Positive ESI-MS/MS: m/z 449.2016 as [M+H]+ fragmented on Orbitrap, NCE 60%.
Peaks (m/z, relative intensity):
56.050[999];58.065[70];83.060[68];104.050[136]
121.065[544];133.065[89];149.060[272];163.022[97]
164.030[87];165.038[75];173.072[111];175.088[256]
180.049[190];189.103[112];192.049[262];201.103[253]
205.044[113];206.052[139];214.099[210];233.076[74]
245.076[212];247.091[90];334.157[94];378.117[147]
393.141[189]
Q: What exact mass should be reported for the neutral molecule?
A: 448.1933
Q: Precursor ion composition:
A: C25H29N4O2S+
Q: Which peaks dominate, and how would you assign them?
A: 393.141 C21H21N4O2S+, 245.076 C13H13N2OS+, 175.088 C10H11N2O+
Q: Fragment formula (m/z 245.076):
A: C13H13N2OS+
Q: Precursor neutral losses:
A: C4H8 (butene) to 393.141
Q: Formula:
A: C25H28N4O2S
Q: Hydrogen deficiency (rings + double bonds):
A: 14
Q: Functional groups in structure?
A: methoxy; benzene ring; pyrazole; thiazole
Q: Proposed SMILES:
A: COc1ccc(-n2c(C(C)(C)C)csc2=Nc2c(C)n(C)n(-c3ccccc3)c2=O)cc1
